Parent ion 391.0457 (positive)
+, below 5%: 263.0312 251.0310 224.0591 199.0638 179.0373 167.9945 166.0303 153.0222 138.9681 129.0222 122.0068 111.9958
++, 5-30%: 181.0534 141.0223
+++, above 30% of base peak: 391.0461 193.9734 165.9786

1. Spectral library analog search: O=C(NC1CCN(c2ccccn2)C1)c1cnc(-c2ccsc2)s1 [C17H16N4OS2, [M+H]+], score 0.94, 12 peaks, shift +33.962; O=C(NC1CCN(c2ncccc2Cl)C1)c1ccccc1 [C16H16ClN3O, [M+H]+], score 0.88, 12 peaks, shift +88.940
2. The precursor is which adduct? [M+H]+
3. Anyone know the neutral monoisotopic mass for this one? 390.0376
4. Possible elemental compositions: C17H15ClN4OS2 (+2.2 ppm), C12H17Cl2FN2O7 (-3.2 ppm), C11H9ClF2N8O4 (-4.9 ppm), C22H11FO4S (+5.7 ppm); 233 CHNOPSFCl formulas within 10 ppm
5. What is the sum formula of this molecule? C17H15ClN4OS2
6. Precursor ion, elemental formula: C17H16ClN4OS2+
7. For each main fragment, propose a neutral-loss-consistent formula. 193.9734 C8H4NOS2+, 181.0534 C9H10ClN2+, 165.9786 C7H4NS2+
8. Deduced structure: O=C(NC1CCN(c2ncccc2Cl)C1)c1cnc(-c2ccsc2)s1
9. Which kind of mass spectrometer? Bruker timsTOF Pro 2
10. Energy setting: stepped 20/40/60 eV
11. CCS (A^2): 191.9
